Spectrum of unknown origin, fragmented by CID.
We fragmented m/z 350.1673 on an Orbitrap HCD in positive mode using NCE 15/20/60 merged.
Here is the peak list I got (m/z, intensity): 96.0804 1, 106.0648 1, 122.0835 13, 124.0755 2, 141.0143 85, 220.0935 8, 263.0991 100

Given [M+H]+, one obtains M = 350.1673 - 1.0073 = 349.1600 Da.
Q: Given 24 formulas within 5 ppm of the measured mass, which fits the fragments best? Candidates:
C18H21F2N3O2 -0.5 ppm, 100%
C12H23N5O7 +0.8 ppm, 100%
C13H27N5O2S2 -1.7 ppm, 100%
C11H18F3N9O +4.0 ppm, 96%
Both C18H21F2N3O2 and C12H23N5O7 annotate the same product ions, yet the formula is C18H21F2N3O2 (-0.5 ppm, RDBE 9).
Fragments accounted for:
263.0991 C14H13F2N2O+, loss of morpholine (C4H9NO)
141.0143 C7H3F2O+, loss of C11H19N3O
122.0835 C7H10N2+, loss of C11H12F2NO2
Assign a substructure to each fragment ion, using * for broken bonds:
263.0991 *C(CNC(=O)c1c(F)cccc1F)c1cccn1C
141.0143 *C(=O)c1c(F)cccc1F
122.0835 *NCC(*)c1cccn1C
ID: Cn1cccc1C(CNC(=O)c1c(F)cccc1F)N1CCOCC1  FORMULA: C18H21F2N3O2
Be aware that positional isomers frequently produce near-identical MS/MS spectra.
